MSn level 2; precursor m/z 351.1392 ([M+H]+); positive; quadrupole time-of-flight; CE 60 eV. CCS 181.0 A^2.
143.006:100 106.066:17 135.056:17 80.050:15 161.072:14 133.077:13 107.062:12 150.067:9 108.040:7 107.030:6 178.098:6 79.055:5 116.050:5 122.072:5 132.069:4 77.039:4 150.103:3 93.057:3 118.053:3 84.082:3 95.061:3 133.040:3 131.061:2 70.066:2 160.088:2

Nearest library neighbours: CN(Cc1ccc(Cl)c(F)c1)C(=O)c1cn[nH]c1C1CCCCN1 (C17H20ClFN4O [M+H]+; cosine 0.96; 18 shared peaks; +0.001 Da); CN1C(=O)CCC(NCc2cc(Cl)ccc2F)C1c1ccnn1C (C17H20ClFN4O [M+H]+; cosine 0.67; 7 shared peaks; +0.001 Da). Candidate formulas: C20H21F3S (+0.9 ppm), C9H22Cl2F2N8 (+1.9 ppm), C17H20ClFN4O (+2.7 ppm), C15H16F2N6O2 (+4.7 ppm), C14H18N6O5 (-5.6 ppm); 80 CHNOPSFCl formulas within 10 ppm. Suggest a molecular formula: C17H20ClFN4O. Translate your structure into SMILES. c1c(F)ccc(CN(C)C(=O)c2cn[nH]c2C2CCCCN2)c1Cl.
